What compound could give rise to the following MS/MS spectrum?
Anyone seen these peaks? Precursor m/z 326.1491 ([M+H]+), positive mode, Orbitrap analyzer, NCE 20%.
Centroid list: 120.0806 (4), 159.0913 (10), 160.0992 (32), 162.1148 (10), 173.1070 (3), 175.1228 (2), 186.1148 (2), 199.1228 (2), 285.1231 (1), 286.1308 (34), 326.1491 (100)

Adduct [M+H]+ -> M = 326.1491 - 1.0073 = 325.1418 Da
Of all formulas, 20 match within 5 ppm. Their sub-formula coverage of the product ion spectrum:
C16H21F2N3S -1.9 ppm, 100%
C18H19N3O3 -2.5 ppm, 100%
C9H21FN7O3P -2.9 ppm, 100%
C11H19N9OS -4.6 ppm, 97%
Tied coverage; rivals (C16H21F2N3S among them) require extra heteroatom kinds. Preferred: C18H19N3O3, -2.5 ppm, RDBE 11.
Consistent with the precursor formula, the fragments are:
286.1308 C16H18N2O3+, loss of C2H2N
162.1148 C10H14N2+, loss of C8H6NO3
160.0992 C10H12N2+, loss of C8H8NO3
159.0913 C10H11N2+, loss of C8H9NO3
120.0806 C8H10N+, loss of C10H10N2O3
Possible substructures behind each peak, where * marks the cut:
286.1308 *Oc1coc(CN2CCN(c3ccccc3)CC2)cc1=O
162.1148 *N1CCN(c2ccccc2)CC1
160.0992 *N1CCN(c2ccccc2)CC1
159.0913 *N1CCN(c2ccccc2)CC1
The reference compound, c1ccc(N2CCN(Cc3cc(=O)c(OCC#N)co3)CC2)cc1, has the formula C18H19N3O3.
